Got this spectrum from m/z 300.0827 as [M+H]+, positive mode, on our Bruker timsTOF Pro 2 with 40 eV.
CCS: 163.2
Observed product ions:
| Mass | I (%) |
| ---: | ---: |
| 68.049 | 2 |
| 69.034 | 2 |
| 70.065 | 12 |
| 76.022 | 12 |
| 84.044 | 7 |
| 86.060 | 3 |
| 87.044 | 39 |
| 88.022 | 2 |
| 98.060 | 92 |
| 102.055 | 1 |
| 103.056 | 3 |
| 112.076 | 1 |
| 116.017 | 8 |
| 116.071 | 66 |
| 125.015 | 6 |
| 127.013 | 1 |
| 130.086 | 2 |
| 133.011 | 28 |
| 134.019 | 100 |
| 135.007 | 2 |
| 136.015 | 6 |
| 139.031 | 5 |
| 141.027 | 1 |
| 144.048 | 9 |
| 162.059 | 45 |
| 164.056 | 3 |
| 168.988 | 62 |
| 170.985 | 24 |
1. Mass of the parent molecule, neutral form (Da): 299.0747
2. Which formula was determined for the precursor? C14H19ClNO2S+
3. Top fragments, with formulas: 168.988 C8H6ClS+; 162.059 C6H12NO2S+; 134.019 C8H6S+; 133.011 C8H5S+; 116.071 C5H10NO2+; 98.060 C5H8NO+; 87.044 C4H7O2+; 76.022 C2H6NS+
4. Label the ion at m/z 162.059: C6H12NO2S+
5. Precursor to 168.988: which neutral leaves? C6H13NO2
6. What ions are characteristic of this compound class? 125.015 = chlorobenzyl
7. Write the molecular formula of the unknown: C14H18ClNO2S
8. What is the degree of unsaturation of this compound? 6
9. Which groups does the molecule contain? carboxylic acid, tertiary amine, thioether, benzene ring, aryl chloride
10. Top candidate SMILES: O=C(O)CCCN1CCSCC1c1ccc(Cl)cc1
11. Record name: 4-[3-(4-chlorophenyl)thiomorpholin-4-yl]butanoic acid
